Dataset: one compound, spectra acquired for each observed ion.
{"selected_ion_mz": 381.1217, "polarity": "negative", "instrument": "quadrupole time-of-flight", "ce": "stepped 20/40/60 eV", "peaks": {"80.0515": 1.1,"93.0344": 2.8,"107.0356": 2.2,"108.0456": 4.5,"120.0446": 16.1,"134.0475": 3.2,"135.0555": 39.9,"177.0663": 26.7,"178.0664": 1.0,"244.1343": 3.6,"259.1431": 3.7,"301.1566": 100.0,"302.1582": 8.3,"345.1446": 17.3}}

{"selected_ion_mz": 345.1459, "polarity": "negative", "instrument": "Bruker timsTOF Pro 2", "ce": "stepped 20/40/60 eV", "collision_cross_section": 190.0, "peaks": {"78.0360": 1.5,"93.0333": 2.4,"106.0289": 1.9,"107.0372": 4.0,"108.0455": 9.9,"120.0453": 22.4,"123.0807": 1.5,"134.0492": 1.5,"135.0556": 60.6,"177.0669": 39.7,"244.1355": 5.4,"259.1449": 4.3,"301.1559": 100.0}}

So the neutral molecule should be 346.1523 from 381.1217 as [M+Cl]-, 346.1532 from 345.1459 as [M-H]-.
Deduce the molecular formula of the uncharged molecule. C18H22N2O5. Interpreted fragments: from the [M+Cl]- precursor, 345.1446 C18H21N2O5-, 301.1566 C17H21N2O3-, 177.0663 C9H9N2O2-, 135.0555 C7H7N2O-, 120.0446 C7H6NO-. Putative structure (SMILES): CN1C(=O)COc2ccc(NC(=O)C3(C(=O)O)C(C)(C)C3(C)C)cc21.
